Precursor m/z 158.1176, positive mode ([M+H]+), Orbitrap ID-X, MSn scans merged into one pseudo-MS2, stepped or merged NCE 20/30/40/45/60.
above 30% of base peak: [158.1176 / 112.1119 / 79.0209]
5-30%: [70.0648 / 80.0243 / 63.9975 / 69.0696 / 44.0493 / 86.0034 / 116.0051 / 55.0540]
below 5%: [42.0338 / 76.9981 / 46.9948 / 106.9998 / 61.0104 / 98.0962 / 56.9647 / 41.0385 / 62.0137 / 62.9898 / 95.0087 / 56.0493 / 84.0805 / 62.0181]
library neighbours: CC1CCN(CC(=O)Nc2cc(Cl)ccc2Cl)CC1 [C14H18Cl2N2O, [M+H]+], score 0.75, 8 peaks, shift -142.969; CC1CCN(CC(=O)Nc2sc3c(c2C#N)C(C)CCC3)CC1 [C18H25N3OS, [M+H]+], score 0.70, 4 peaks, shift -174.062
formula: C8H15NO2
groups: carboxylic acid, tertiary amine, piperidine
smiles: CC1CCN(CC(=O)O)CC1
